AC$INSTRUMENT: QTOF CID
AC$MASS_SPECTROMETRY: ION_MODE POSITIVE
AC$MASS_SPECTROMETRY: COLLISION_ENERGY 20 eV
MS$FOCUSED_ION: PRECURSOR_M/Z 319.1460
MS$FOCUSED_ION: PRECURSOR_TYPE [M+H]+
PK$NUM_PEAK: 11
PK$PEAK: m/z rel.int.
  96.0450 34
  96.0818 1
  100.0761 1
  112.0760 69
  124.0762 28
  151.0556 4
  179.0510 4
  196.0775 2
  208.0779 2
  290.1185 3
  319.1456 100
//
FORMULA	C17H19FN2O3
SMILES	CCc1noc(C)c1CNC(=O)C1COc2ccc(F)cc2C1
NAME	N-[(3-ethyl-5-methyl-1,2-oxazol-4-yl)methyl]-6-fluoro-3,4-dihydro-2H-1-benzopyran-3-carboxamide
